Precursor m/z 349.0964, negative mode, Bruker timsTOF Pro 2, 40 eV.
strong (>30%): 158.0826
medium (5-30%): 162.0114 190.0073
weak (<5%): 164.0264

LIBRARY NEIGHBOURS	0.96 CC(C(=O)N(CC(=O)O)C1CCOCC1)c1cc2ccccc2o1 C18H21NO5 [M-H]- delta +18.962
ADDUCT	[M-H]-
NEUTRAL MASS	350.1033
FORMULA	C17H19ClN2O4
FRAGMENTS	190.0073 C10H5ClNO-; 162.0114 C9H5ClN-; 158.0826 C7H12NO3-
RDBE	9
SMILES	O=C(Cc1c[nH]c2ccc(Cl)cc12)NC(C(=O)O)C1CCCOC1
